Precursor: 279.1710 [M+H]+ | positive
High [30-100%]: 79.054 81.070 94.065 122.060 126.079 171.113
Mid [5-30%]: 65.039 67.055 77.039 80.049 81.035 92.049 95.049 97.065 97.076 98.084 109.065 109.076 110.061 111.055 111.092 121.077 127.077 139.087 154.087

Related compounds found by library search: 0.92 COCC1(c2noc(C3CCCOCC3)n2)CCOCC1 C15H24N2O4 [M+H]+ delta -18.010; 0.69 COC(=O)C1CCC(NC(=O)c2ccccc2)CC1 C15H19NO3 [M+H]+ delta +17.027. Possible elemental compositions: C15H22N2O3 (+2.4 ppm), C13H24F2N2S (+3.2 ppm), C10H23ClN6O (+5.5 ppm), C15H22F4 (-7.3 ppm), C12H26N2O3S (-9.7 ppm); 13 CHNOPSFCl formulas within 10 ppm. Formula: C15H22N2O3. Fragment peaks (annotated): 171.113 C8H15N2O2+, 126.079 C6H10N2O+, 81.070 C6H9+, 79.054 C6H7+, 77.039 C6H5+. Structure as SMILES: C1CC(COC)(c2noc(C3CC3C3CC3)n2)CCO1. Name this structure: 5-[(1R,2S)-[1,1'-bi(cyclopropane)]-2-yl]-3-[4-(methoxymethyl)oxan-4-yl]-1,2,4-oxadiazole. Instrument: Bruker timsTOF Pro 2. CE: 40 eV. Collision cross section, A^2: 167.6.
